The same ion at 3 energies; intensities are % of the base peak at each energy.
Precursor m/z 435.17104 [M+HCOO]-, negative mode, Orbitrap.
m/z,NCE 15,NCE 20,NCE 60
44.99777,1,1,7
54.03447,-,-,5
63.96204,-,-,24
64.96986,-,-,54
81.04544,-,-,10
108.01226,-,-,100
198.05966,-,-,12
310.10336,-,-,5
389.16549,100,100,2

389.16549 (C19H25N4O3S-) rules the low-energy spectrum, and 108.01226 (C2H6NO2S-) rules the high-energy one.
Predicted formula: C19H26N4O3S
Proposed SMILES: CCNS(=O)(=O)c1ccc(C)c(C(=O)N2CCCCC2c2ccnn2C)c1
